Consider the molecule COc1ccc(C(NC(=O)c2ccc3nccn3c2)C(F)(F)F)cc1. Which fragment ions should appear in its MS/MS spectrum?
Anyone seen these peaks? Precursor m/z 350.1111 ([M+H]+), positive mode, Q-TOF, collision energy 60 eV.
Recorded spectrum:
large (above 30% of base peak): 117.0455 / 118.0533 / 139.0563. medium (5-30%): 78.0346 / 144.0567 / 145.0418 / 162.0672 / 189.0531 / 242.0545. small (below 5%): 92.0372 / 147.0562 / 173.0594.
